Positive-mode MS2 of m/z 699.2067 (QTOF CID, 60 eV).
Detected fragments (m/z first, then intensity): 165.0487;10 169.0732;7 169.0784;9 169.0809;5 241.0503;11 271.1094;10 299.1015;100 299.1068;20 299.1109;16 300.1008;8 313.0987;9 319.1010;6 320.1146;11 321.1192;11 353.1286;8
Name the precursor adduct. [2M+Na]+
Which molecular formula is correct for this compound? C16H16F2N2O4
Contained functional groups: amide, methoxy, benzene ring, pyridine
Name: 2-(difluoromethoxy)-3-methoxy-N-(6-methoxypyridin-3-yl)-N-methylbenzamide
Propose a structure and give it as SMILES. COc1ccc(N(C)C(=O)c2cccc(OC)c2OC(F)F)cn1
